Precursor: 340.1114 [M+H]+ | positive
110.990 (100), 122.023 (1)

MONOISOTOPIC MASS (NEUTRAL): 339.1041. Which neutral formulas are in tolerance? C18H17N3O2S (-0.1 ppm), C8H21ClF2N5O3P (+0.8 ppm), C11H22F4NO2PS (-1.1 ppm), C16H19FNO4P (+1.6 ppm), C11H17N9S2 (-2.1 ppm); 39 CHNOPSFCl formulas within 5 ppm. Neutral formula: C18H17N3O2S. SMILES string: Cc1noc(C2CN(C(=O)c3cccs3)CC2c2ccccc2)n1. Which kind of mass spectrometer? Orbitrap ID-X. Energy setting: NCE 60%.
